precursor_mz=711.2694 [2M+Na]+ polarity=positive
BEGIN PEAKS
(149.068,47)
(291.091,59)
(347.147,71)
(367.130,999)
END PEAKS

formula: C18H21ClN4O
precursor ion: C36H42Cl2N8NaO2+
smiles: C1CN(C)c2ccc(Cl)cc2N(C(=O)c2cnn(C3CCC3)c2)C1
instrument: Bruker timsTOF Pro 2
collision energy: 20/40/60 eV combined
ccs: 266.1
